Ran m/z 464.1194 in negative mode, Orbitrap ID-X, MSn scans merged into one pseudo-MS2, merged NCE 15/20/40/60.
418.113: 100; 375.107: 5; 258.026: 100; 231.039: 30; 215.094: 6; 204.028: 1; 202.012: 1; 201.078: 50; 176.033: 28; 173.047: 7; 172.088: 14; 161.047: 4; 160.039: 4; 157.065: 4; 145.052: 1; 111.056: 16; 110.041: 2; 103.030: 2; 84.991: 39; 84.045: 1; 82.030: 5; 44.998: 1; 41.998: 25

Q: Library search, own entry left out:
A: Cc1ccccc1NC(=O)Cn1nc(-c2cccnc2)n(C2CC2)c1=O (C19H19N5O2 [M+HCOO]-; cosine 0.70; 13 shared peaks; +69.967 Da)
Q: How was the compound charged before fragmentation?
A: [M+HCOO]-
Q: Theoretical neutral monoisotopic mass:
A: 419.1205
Q: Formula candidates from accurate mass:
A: C15H25Cl2F6NO (-1.3 ppm), C10H18F4N9O3P (+1.3 ppm), C19H16F3N5O3 (+1.6 ppm), C17H21F3N3O4P (-2.3 ppm), C10H21F3N9O2PS (-4.0 ppm); 98 CHNOPSFCl formulas within 5 ppm
Q: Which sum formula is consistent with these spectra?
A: C19H16F3N5O3
Q: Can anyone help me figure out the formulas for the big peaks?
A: 418.113 C19H15F3N5O3-, 215.094 C11H11N4O-, 201.078 C10H9N4O-, 176.033 C7H5F3NO-, 173.047 C8H5N4O-, 161.047 C7H5N4O-, 84.991 CF3O-, 41.998 CNO-
Q: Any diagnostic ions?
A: 41.998 = cyanate
Q: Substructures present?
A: amide, benzene ring, pyridine, trifluoromethyl
Q: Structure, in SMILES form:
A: O=C(Cn1nc(-c2cccnc2)n(C2CC2)c1=O)Nc1ccc(OC(F)(F)F)cc1
